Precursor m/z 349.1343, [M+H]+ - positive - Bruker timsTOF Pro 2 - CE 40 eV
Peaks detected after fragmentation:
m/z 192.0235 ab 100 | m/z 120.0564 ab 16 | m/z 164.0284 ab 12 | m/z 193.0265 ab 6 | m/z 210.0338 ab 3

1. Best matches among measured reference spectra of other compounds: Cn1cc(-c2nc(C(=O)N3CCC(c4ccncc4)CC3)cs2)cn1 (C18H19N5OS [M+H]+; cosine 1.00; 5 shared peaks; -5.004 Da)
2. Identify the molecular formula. C16H20N4O3S
3. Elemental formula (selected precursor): C16H21N4O3S+
4. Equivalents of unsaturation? 9
5. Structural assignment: CCOC(=O)C1CCCN(C(=O)c2csc(-c3cnn(C)c3)n2)C1
